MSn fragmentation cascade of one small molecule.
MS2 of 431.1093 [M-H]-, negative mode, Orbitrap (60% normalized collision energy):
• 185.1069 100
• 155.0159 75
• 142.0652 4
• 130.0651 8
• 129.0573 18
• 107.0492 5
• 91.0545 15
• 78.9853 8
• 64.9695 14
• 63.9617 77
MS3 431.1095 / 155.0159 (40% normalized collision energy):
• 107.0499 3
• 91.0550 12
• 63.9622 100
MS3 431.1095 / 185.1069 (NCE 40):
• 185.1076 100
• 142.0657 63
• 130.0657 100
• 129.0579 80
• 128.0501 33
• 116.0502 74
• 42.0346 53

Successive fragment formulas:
C21H23N2O4S2-, minus C9H10O4S2 gives C12H13N2-
What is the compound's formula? C21H24N2O4S2. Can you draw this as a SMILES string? Cc1ccc(S(=O)(=O)C2CS(=O)(=O)CC2NCCc2c[nH]c3ccccc23)cc1.
